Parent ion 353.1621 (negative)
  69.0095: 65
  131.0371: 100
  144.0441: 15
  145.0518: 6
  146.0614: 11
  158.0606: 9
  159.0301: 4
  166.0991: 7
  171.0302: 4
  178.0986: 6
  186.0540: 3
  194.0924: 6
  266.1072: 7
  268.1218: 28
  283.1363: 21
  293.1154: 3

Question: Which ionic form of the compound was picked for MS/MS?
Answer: [M-H]-
Question: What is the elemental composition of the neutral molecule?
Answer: C19H22N4O3
Question: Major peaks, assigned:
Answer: 268.1218 C16H16N2O2-, 194.0924 C9H12N3O2-, 178.0986 C9H12N3O-, 166.0991 C8H12N3O-, 158.0606 C10H8NO-, 146.0614 C9H8NO-, 144.0441 C9H6NO-, 69.0095 C2HN2O-
Question: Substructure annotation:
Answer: amide; methoxy; benzene ring; indole
Question: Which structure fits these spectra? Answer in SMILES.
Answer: n1ocnc1C1CCCCCN1C(=O)Cc1c[nH]c2ccc(OC)cc12
Question: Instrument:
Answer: Bruker timsTOF Pro 2
Question: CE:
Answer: 40 eV
Question: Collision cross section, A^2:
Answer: 181.5
